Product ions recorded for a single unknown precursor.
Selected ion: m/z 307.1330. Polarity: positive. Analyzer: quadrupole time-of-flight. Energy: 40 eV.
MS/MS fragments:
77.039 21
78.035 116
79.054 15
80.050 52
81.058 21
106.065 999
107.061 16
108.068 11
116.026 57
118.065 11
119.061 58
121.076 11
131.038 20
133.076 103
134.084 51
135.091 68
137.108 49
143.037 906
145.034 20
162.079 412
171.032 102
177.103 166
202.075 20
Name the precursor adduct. [M+H]+
Which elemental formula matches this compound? C15H19ClN4O
Annotated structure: Cc1nn(CC(=O)N(C)C(C)c2ccccn2)c(C)c1Cl
